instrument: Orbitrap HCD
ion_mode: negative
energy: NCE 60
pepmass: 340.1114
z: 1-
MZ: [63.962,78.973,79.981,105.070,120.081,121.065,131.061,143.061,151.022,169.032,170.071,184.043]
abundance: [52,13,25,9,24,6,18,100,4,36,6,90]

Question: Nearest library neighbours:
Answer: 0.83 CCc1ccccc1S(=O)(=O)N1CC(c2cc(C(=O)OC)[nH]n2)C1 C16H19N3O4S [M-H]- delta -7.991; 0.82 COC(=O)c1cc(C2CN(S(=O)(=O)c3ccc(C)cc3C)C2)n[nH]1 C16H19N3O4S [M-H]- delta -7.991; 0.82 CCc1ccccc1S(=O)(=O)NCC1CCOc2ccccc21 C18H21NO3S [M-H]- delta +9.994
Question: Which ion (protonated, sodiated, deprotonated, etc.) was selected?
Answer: [M-H]-
Question: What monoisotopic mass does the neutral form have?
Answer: 341.1198
Question: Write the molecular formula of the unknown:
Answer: C18H19N3O2S
Question: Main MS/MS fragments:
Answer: 184.043 C8H10NO2S-, 169.032 C8H9O2S-, 143.061 C9H7N2-, 79.981 H2NO2S-, 63.962 O2S-
Question: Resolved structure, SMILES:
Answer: Cc1ccc(C)c(S(=O)(=O)N2CC(c3nc4ccccc4[nH]3)C2)c1
